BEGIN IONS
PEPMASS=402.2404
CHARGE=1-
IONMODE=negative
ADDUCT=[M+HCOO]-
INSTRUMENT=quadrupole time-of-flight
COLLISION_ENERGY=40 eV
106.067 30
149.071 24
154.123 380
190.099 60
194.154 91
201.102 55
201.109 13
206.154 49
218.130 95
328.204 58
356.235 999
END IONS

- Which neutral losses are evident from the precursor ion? CH2O2 (formic acid from the adduct) to 356.235
- Anyone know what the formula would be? C21H31N3O2
- Compound: N-[(3S)-1-(5-ethylpyridine-3-carbonyl)pyrrolidin-3-yl]-2-(3-methylcyclohexyl)acetamide
- Best-matching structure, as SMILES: CCc1cncc(C(=O)N2CCC(NC(=O)CC3CCCC(C)C3)C2)c1
